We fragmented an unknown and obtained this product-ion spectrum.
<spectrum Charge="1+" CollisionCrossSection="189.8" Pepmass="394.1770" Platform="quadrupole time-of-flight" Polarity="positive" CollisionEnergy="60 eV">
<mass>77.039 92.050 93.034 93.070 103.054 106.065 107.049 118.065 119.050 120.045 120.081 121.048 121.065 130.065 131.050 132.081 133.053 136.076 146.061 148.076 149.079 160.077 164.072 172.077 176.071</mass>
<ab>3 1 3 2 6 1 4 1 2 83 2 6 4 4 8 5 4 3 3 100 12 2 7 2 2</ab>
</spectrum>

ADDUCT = [M+H]+
FORMULA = C22H23N3O4
GROUPS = amide; lactam; benzene ring
NAME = 1-[3-(2-methyl-3-oxo-3,4-dihydro-2H-1,4-benzoxazin-4-yl)propanoyl]-1,2,3,4-tetrahydroquinoline-3-carboxamide
SMILES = c12ccccc1N(CCC(=O)N1CC(C(N)=O)Cc3ccccc31)C(=O)C(C)O2
